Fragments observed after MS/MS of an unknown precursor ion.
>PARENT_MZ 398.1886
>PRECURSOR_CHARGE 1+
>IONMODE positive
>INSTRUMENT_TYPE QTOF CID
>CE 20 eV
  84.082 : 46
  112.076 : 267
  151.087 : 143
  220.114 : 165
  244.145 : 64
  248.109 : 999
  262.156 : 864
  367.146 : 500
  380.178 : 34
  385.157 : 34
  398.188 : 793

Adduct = [M+H]+
Formula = C22H24FN3O3
Smiles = c1cc(F)ccc1CC(=O)N1CCCC(C(=O)Nc2cccc(C(=O)NC)c2)C1
